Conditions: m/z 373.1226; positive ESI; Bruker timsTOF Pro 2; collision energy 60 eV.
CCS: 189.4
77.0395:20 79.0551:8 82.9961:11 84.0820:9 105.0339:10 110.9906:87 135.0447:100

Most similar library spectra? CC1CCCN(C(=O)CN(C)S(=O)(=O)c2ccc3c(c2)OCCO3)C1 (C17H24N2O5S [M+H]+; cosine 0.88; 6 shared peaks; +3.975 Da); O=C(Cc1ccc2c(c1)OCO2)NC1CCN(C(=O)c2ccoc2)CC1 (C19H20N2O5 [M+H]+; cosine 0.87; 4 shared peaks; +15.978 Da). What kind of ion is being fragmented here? [M+H]+. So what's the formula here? C19H20N2O4S. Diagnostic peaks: 135.0447 = methylenedioxybenzyl or methoxybenzoyl, 84.0820 = tetrahydropyridinium (piperidine type), 77.0395 = phenyl. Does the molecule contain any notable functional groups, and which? amide; benzene ring; piperidine; thiophene. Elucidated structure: O=C(NC1CCN(C(=O)Cc2ccc3c(c2)OCO3)CC1)c1ccsc1.
